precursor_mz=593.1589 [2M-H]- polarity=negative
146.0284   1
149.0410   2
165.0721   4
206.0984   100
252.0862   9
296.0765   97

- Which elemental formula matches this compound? C14H16FNO3S
- What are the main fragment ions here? 296.0765 C14H15FNO3S-, 252.0862 C13H15FNOS-, 206.0984 C12H13FNO-
- Which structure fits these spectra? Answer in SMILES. O=C(CCc1ccc(F)cc1)NC1(C(=O)O)CCSC1
- Instrument: Bruker timsTOF Pro 2
- CE: 20/40/60 eV combined
- CCS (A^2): 235.7
